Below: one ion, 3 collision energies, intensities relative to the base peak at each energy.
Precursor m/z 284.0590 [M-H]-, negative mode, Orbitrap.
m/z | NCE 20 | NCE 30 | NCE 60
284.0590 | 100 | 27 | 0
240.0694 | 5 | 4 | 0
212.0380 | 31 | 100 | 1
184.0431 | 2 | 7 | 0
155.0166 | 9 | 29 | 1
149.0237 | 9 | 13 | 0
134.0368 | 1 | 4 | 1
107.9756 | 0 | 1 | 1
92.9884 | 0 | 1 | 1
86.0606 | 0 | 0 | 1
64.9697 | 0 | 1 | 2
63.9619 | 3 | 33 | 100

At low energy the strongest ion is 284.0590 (C12H14NO5S-), but at high energy 63.9619 (O2S-) outgrows it.
1. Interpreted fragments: 212.0380 C9H10NO3S-; 155.0166 C7H7O2S-; 63.9619 O2S-
2. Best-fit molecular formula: C12H15NO5S
3. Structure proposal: O=C(O)c1cccc(CS(=O)(=O)N2CCC(O)C2)c1
